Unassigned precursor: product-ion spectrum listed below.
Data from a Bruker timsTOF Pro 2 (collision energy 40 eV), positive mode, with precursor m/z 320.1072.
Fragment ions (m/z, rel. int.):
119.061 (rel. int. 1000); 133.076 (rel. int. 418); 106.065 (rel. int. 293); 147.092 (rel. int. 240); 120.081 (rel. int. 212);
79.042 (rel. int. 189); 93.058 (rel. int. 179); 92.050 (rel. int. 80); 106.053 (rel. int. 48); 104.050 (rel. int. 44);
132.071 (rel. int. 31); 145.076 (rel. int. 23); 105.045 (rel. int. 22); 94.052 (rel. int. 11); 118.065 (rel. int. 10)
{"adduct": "[M+H]+", "formula": "C15H17N3O3S", "smiles": "c1(S(=O)(=O)N(Cc2ccncc2)C2CC2)ccc(OC)nc1"}
